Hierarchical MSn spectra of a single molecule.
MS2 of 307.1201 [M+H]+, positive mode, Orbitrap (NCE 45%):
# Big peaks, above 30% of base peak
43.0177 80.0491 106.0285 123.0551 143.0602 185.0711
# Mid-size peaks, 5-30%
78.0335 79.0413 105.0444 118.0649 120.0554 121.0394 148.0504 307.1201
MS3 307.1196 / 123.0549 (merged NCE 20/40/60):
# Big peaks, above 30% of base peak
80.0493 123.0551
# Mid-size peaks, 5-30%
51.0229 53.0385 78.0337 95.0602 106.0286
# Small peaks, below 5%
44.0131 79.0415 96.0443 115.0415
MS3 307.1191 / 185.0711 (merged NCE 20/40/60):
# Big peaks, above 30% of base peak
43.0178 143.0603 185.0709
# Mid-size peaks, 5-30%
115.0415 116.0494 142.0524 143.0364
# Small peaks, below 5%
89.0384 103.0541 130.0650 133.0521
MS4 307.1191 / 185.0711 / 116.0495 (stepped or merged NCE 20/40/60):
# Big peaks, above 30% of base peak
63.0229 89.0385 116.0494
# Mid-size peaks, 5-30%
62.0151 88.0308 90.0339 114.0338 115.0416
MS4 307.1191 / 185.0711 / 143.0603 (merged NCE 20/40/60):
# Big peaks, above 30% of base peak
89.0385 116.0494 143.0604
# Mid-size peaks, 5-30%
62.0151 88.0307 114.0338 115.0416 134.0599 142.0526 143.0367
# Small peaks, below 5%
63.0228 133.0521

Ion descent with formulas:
C17H15N4O2+, minus C11H8N2O gives C6H7N2O+
C17H15N4O2+, minus C6H6N2O gives C11H9N2O+, minus C3H3NO gives C8H6N+
C17H15N4O2+, minus C6H6N2O gives C11H9N2O+, minus C2H2O gives C9H7N2+
formula: C17H14N4O2
smiles: CC(=O)c1ccc2[nH]cc(C=NNC(=O)c3ccncc3)c2c1
name: N'-[(5-acetyl-1H-indol-3-yl)methylene]isonicotinohydrazide
